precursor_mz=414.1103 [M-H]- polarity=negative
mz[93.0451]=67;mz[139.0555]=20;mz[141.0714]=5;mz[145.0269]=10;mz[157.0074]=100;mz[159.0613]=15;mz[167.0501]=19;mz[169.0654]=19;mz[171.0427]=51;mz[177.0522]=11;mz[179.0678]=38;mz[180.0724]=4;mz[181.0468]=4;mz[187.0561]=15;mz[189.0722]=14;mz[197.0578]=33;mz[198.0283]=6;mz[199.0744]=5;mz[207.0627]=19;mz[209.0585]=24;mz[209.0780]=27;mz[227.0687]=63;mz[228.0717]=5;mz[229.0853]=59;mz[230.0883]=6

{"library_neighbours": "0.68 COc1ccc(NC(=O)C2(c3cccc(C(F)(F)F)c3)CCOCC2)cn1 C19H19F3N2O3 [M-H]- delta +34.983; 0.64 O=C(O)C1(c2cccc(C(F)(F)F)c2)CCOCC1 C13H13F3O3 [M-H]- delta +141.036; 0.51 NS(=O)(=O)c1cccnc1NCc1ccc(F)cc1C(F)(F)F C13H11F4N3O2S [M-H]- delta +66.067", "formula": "C18H20F3N3O3S", "groups": "sulfonamide; benzene ring; pyridine; trifluoromethyl", "smiles": "NS(=O)(=O)c1cccnc1NCC1(c2cccc(C(F)(F)F)c2)CCOCC1", "instrument": "Bruker timsTOF Pro 2", "collision_energy": "60 eV", "ccs": "188.4"}
